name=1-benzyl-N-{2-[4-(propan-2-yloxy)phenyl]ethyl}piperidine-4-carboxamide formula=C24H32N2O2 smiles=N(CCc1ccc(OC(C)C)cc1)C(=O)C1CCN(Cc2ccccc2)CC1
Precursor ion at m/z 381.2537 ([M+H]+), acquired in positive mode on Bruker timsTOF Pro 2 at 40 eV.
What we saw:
**MAJOR, above 30% of base peak** 91.0546 [C7H7+] 202.1233 [C13H16NO+]
**MODERATE, 5-30%** 121.0652 [C8H9O+] 174.1283 [C12H16N+]
**MINOR, below 5%** 82.0654 [C5H8N+] 112.0760 [C6H10NO+] 163.1124 [C11H15O+] 172.1126 [C12H14N+] 381.2539 [C24H33N2O2+]
